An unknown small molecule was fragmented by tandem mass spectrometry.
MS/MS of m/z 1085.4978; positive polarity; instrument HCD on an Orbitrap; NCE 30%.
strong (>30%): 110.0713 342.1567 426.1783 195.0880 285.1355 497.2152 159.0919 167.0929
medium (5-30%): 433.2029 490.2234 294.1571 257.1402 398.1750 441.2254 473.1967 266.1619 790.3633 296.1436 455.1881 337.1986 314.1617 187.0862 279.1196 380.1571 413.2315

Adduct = [M+H]+
Neutral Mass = 1084.4913
Formula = C51H68N14O11S
Rdbe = 25
Class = Carboxylic acids and derivatives
Smiles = CSCCC(NC(=O)C(Cc1ccccc1)NC(=O)C(Cc1cnc[nH]1)NC(=O)CNC(=O)C(NC(=O)C(C)NC(=O)C(Cc1c[nH]c2ccccc12)NC(=O)C(CCC(N)=O)NC(=O)C1CCC(=O)N1)C(C)C)C(N)=O
Name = litorin
Reported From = Litoria aurea
